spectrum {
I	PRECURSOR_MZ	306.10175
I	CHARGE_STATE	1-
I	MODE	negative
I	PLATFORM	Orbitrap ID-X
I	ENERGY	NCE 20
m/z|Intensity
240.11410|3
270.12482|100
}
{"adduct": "[M+Cl]-", "candidate_formulas": "C15H17N3O2 (+1.0 ppm), C8H17N9S (-1.5 ppm), C12H18FN3O3 (-3.2 ppm), C12H21ClF3N (+3.3 ppm), C10H18ClN7 (+4.2 ppm); 9 CHNOPSFCl formulas within 5 ppm", "formula": "C15H17N3O2", "precursor_ion": "C15H17ClN3O2-", "fragments": "270.12482 C15H16N3O2-", "neutral_losses": "ClH (hydrogen chloride) to 270.12482", "groups": "amide; benzene ring; imidazole", "smiles": "CC1(CNC(=O)c2cnc(-c3ccccc3)[nH]2)COC1"}
